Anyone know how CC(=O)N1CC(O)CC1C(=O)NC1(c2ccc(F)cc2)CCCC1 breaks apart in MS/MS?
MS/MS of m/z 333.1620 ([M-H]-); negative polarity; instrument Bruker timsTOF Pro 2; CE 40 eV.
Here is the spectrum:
strong (>30%): 291.1518 [C16H20FN2O2-] 273.1418 [C16H18FN2O-]
medium (5-30%): 204.0833 [C12H11FNO-] 289.1365 [C16H18FN2O2-] 232.1144 [C14H15FNO-] 247.1262 [C14H16FN2O-]
